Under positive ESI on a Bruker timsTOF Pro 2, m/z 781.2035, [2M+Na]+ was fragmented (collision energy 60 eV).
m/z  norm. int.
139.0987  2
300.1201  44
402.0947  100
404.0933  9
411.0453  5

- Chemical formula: C16H20F3NO4S
- Double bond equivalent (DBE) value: 6
- Present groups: amide; sulfone; benzene ring; trifluoromethyl
- Structure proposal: CC(CS(C)(=O)=O)N(C(=O)COc1ccc(C(F)(F)F)cc1)C1CC1
